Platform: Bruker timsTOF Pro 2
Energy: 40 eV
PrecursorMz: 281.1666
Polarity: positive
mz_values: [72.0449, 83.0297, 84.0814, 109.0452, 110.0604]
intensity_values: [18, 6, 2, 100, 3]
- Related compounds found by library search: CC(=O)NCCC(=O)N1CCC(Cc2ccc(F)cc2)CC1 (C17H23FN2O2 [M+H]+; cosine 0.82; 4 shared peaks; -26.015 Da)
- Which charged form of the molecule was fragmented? [M+H]+
- Which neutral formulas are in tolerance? C16H25O2P (+0.4 ppm), C15H21FN2O2 (+2.2 ppm), C15H24N2OS (-5.7 ppm), C8H18F2N8O (+7.7 ppm); 13 CHNOPSFCl formulas within 10 ppm
- Neutral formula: C15H21FN2O2
- State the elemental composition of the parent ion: C15H22FN2O2+
- Marker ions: 109.0452 = fluorobenzyl, 84.0814 = tetrahydropyridinium (piperidine type)
- Contained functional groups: urea; benzene ring; piperidine; aryl fluoride
- In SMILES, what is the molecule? CN(C)C(=O)N1CCC(OCc2ccc(F)cc2)CC1
- Compound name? 4-[(4-fluorophenyl)methoxy]-N,N-dimethylpiperidine-1-carboxamide
